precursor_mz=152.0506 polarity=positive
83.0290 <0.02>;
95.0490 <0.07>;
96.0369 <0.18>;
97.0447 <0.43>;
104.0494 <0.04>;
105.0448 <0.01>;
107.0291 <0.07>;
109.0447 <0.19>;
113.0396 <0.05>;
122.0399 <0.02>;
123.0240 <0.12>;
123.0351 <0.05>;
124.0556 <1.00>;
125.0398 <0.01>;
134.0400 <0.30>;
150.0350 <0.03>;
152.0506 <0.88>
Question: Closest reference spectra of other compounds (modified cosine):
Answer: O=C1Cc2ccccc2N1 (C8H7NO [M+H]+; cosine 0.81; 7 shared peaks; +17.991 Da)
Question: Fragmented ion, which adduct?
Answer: [M+H-H2O]+
Question: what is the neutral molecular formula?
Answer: C8H8FNO2
Question: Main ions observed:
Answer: 134.0400 C8H5FN+, 124.0556 C7H7FN+, 97.0447 C6H6F+
Question: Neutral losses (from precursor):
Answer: H2O (water) to 134.0400; CO (carbon monoxide) to 124.0556
Question: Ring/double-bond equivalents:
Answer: 5
Question: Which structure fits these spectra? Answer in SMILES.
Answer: N(C)c1ccc(F)cc1C(=O)O
Question: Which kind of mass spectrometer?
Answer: Orbitrap ID-X
Question: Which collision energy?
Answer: NCE 30%
